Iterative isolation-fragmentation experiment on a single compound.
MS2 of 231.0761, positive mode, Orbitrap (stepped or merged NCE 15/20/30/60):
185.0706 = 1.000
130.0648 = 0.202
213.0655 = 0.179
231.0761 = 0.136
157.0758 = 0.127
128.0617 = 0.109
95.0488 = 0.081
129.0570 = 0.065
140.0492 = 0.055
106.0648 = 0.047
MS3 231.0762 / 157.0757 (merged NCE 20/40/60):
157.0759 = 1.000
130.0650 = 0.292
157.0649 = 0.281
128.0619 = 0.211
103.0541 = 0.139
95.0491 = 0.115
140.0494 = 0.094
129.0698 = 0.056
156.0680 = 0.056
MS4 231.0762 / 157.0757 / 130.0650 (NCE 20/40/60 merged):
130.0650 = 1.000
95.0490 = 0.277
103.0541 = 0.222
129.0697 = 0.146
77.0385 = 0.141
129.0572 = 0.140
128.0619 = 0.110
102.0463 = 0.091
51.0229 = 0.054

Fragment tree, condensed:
C12H11N2O3+, minus C2H2O3 gives C10H9N2+, minus CHN gives C9H8N+
ADDUCT: [M+H]+
FORMULA: C12H10N2O3
SMILES: O=C(O)Cn1nc(-c2ccccc2)ccc1=O
